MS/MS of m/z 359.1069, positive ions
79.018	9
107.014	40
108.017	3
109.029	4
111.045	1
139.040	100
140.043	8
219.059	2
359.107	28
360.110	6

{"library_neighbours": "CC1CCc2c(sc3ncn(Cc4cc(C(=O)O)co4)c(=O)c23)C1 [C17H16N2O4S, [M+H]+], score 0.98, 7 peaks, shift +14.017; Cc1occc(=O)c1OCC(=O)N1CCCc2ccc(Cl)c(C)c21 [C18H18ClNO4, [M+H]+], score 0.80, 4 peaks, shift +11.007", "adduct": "[M+H]+", "candidate_formulas": "C13H21F3N2O2S2 (-0.1 ppm), C18H18N2O4S (+2.5 ppm), C16H15FN6OS (-4.4 ppm); 119 CHNOPSFCl formulas within 10 ppm", "formula": "C18H18N2O4S", "fragments": "139.040 C7H7O3+, 109.029 C6H5O2+, 107.014 C6H3O2+, 79.018 C5H3O+", "smiles": "COC(=O)c1coc(Cn2cnc3sc4c(c3c2=O)CCC(C)C4)c1", "instrument": "Bruker timsTOF Pro 2", "collision_energy": "stepped 20/40/60 eV", "ccs": "190.2"}
